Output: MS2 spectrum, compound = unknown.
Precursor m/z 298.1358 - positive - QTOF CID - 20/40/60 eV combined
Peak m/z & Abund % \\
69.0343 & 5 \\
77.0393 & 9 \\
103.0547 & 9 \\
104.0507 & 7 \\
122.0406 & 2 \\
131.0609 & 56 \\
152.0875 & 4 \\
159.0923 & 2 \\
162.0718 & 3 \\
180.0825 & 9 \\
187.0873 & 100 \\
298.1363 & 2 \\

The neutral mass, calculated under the [M+H]+ assumption, is 298.1358 - 1.0073 = 297.1285 Da.
Mass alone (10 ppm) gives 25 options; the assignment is C17H16FN3O, error +2.6 ppm, RDBE 11.
Main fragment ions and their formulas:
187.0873 C11H11N2O+, loss of C6H6FN
180.0825 C10H11FNO+, loss of C7H6N2
152.0875 C9H11FN+, loss of C8H6N2O
131.0609 C8H7N2+, loss of C9H10FNO
69.0343 C4H5O+, loss of C13H12FN3
Interpreted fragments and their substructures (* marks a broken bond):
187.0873 *C(=O)C(C)Cn1ncc2ccccc21
180.0825 *CC(C)C(=O)Nc1ccccc1F
131.0609 *Cn1ncc2ccccc21
69.0343 *CC(C)C(*)=O
The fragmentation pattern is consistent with CC(Cn1ncc2ccccc21)C(=O)Nc1ccccc1F, formula C17H16FN3O.
